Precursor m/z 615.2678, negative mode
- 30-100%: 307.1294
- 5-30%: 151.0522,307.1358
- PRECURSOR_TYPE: [2M-H]-
- What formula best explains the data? C15H20N2O5
- Output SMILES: COc1ccnc(C(=O)NCC(C(=O)O)C2CCOCC2)c1
- Name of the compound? 3-[(4-methoxypyridin-2-yl)formamido]-2-(oxan-4-yl)propanoic acid
- MS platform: Bruker timsTOF Pro 2
- Energy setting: 40 eV
- CCS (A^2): 242.4
